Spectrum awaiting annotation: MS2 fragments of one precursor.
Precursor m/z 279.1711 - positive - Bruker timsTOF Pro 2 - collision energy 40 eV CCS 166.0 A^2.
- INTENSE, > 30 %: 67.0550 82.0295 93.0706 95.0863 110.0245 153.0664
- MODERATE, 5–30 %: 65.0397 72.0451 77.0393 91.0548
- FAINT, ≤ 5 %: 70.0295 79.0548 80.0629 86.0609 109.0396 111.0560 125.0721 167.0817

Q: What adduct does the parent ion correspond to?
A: [M+H]+
Q: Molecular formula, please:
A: C15H22N2O3
Q: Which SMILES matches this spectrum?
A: COCCN(CC1CC=CCC1)C(=O)c1cc(C)no1
